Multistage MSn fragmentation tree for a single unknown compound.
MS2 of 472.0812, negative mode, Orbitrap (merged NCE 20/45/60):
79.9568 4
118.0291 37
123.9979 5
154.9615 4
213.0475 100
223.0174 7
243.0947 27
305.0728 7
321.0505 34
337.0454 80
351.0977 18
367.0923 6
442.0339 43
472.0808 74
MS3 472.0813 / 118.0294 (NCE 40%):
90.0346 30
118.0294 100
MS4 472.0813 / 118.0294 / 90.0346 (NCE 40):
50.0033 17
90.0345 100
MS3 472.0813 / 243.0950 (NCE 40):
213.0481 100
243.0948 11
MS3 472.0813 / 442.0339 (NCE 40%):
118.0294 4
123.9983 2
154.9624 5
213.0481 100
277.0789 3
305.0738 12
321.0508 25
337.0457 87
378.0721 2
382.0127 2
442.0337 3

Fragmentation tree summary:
C22H22N3O3S3-, minus C2H6 gives C20H16N3O3S3-
adduct: [M-H]-
formula: C22H23N3O3S3
class: Benzene and substituted derivatives / Benzenesulfonamides
smiles: CC(=O)NS(=O)(=O)c1ccc(N=c2ssc3c2-c2cc(C)ccc2N(C)C3(C)C)cc1
